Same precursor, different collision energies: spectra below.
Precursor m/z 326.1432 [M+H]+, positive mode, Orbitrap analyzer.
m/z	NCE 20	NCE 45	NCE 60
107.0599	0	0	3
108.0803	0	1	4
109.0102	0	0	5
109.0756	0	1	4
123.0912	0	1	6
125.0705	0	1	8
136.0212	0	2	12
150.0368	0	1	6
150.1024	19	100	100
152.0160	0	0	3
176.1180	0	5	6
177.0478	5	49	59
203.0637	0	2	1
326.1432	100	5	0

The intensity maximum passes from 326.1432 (C17H20N5S+) at low energy to 150.1024 (C8H12N3+) at high energy.
Formula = C17H19N5S
Smiles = Cc1cc(C)nc(N2CCN(c3nsc4ccccc34)CC2)n1
